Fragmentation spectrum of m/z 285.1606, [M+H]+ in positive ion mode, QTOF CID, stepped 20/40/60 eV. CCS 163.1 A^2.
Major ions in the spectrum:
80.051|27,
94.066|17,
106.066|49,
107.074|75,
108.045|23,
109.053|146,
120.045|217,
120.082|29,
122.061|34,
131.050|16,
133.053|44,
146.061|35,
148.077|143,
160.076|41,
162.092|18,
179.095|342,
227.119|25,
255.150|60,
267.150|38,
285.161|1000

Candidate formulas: C17H20N2O2 (+3.0 ppm), C12H21ClN6 (+6.0 ppm), C12H26FO4P (-6.9 ppm), C13H26ClFO3 (-7.5 ppm); 22 CHNOPSFCl formulas within 10 ppm. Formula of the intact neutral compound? C17H20N2O2. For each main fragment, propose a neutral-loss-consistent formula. 179.095 C10H13NO2+, 120.045 C7H6NO+, 109.053 C6H7NO+. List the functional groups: alcohol; aniline nitrogen; benzene ring; pyridine. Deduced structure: c1ccnc(CN2CC(C)(CO)Oc3ccccc32)c1C.
